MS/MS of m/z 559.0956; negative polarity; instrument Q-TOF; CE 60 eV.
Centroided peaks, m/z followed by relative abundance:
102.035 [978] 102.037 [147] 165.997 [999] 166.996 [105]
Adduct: [2M-H]-
Formula: C12H12N2O4S
Smiles: N#Cc1cccc(S(=O)(=O)N2CCCC2C(=O)O)c1
